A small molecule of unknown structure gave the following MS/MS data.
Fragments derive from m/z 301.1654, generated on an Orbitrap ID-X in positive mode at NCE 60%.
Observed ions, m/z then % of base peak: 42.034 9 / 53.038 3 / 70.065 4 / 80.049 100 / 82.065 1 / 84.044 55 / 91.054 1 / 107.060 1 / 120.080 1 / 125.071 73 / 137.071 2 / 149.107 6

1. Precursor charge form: [M+H]+
2. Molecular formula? C16H20N4O2
3. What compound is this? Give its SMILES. Cc1cc(OC2CCN(C(=O)Cn3cccc3)C2)nc(C)n1
